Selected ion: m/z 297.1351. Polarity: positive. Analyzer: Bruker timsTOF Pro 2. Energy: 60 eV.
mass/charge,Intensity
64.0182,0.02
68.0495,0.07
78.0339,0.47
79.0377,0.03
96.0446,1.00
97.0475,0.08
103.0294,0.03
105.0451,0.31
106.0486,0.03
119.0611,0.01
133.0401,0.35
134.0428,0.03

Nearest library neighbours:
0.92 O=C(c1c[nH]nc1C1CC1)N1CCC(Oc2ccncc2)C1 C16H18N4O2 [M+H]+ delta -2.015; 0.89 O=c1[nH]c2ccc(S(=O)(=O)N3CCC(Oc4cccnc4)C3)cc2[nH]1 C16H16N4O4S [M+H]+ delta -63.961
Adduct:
[M+H]+
Monoisotopic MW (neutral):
296.1273
So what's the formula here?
C16H16N4O2
Formula, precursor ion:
C16H17N4O2+
Product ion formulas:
133.0401 C7H5N2O+; 105.0451 C6H5N2+; 96.0446 C5H6NO+; 78.0339 C5H4N+; 68.0495 C4H6N+
Enter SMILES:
n1cccc(OC2CCN(C(=O)c3cc(C#N)cn3C)C2)c1
Common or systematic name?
1-methyl-5-[3-(pyridin-3-yloxy)pyrrolidine-1-carbonyl]-1H-pyrrole-3-carbonitrile
